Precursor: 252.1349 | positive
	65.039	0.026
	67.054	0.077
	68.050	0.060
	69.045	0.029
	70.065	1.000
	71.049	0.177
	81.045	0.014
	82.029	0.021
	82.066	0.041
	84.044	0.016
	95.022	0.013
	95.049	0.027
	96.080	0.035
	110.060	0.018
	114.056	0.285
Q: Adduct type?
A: [M+H]+
Q: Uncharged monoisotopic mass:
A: 251.1270
Q: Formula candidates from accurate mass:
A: C12H17N3O3 (+2.5 ppm), C11H22ClNO3 (-4.8 ppm), C7H18ClN7O (+5.9 ppm), C12H17F4N (-8.3 ppm); 9 CHNOPSFCl formulas within 10 ppm
Q: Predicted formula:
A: C12H17N3O3
Q: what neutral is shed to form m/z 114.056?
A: C7H10N2O
Q: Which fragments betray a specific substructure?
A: 70.065 = pyrrolinium (proline/pyrrolidine immonium)
Q: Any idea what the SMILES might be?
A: N1(C(=O)CCn2ccnc2)CCCC1CC(=O)O
Q: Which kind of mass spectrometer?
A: Bruker timsTOF Pro 2
Q: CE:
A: 60 eV
Q: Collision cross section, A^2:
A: 151.9
